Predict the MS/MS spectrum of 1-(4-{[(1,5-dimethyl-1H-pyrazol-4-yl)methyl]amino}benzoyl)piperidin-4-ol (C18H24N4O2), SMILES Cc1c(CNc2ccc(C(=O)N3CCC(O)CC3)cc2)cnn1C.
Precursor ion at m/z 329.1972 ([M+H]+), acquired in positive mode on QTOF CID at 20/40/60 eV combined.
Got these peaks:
# TALL (over 30%)
109.077 [C6H9N2+], 228.114 [C13H14N3O+], 329.198 [C18H25N4O2+]
# MEDIUM (5 to 30%)
120.045 [C7H6NO+]
CCS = 190.2
